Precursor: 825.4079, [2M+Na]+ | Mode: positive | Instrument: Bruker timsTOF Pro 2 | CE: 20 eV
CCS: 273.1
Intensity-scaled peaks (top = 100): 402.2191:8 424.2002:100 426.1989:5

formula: C17H31N5O4S
precursor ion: C34H62N10NaO8S2+
rdbe: 5
